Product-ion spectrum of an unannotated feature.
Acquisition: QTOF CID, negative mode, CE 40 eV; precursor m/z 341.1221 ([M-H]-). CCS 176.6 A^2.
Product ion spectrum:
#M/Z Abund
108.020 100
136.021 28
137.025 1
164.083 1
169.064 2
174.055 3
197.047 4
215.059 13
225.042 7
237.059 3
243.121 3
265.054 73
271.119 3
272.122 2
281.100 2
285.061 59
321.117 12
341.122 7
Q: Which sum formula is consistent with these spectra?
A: C15H17F3N4O2
Q: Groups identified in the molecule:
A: amide, pyridine, pyrazole, trifluoromethyl
Q: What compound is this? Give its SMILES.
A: CC(C)(C)n1ccc(NC(=O)c2cccc(OCC(F)(F)F)n2)n1
